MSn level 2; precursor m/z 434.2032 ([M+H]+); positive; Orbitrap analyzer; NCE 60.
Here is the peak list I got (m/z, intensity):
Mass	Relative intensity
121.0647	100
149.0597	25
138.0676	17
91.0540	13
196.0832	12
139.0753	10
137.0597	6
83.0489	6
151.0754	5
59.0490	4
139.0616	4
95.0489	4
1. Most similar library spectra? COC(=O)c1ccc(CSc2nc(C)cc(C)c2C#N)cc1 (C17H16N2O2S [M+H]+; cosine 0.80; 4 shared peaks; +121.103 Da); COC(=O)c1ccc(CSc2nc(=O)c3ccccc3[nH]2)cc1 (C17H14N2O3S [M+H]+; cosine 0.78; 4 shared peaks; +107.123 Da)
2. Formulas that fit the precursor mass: C20H27N5O6 (-0.5 ppm), C14H28N9O5P (+1.9 ppm), C21H34ClFNO3P (+2.4 ppm), C19H32ClN3O6 (-4.7 ppm); 62 CHNOPSFCl formulas within 5 ppm
3. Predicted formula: C20H27N5O6
4. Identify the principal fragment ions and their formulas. 196.0832 C7H10N5O2+; 149.0597 C9H9O2+; 138.0676 C8H10O2+; 121.0647 C8H9O+; 91.0540 C7H7+
5. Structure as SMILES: COCCn1c(NC(CO)c2ccc(OC)c(OC)c2)nc2c1c(=O)n(C)c(=O)n2C
6. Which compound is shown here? Sdz mks 492
